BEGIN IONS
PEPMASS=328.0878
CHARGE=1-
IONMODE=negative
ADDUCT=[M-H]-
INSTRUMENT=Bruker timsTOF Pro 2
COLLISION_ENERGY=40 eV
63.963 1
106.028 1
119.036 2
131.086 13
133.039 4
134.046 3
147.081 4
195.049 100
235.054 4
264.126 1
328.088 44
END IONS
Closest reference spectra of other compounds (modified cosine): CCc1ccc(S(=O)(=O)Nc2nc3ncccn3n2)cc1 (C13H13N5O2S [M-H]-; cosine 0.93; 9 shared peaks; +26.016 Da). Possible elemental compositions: C16H21Cl2NO2 (+0.4 ppm), C15H15N5O2S (+1.3 ppm), C12H13F6N3O (-3.7 ppm), C14H17ClF5N (-5.7 ppm), C12H19N5O2S2 (-8.9 ppm); 63 CHNOPSFCl formulas within 10 ppm. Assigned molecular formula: C15H15N5O2S. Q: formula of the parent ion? C15H14N5O2S-. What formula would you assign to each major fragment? 195.049 C10H11O2S-, 134.046 C5H4N5-, 131.086 C10H11-. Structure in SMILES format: O=S(=O)(Nc1nc2cnccn2n1)c1ccc2c(c1)CCCC2.
